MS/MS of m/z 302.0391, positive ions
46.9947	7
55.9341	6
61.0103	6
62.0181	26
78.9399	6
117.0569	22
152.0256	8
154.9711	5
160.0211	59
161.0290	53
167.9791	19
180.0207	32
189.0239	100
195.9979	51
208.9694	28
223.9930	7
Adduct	[M+H]+
Formula	C16H12ClNOS
Precursor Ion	C16H13ClNOS+
Fragments	189.0239 C10H7NOS+; 161.0290 C9H7NS+; 160.0211 C9H6NS+
Smiles	Cn1c(=O)c(Sc2ccccc2)c(Cl)c2ccccc21
Instrument	Orbitrap ID-X
Collision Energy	NCE 60
